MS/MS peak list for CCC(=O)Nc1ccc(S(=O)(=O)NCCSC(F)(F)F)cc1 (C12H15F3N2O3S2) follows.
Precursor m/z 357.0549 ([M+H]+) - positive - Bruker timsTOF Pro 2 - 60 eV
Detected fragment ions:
INTENSE (>30%)	92.0495 [C6H6N+] / 93.0573 [C6H7N+] / 108.0445
MODERATE (5-30%)	65.0388 / 66.0465 / 77.0383 [C6H5+] / 80.0496 / 91.0543 / 106.0121 [C3H5FNS+] / 148.0747 [C9H10NO+]
FAINT (<5%)	117.0571 [C8H7N+] / 118.0653 [C8H8N+] / 120.0807 [C8H10N+] / 128.9984 / 133.0536
